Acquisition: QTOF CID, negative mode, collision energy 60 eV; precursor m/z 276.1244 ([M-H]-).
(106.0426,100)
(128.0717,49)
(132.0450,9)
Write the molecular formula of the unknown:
C15H19NO4
Which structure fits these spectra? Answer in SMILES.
COc1ccccc1CC(=O)N1CCC(C)(C(=O)O)C1
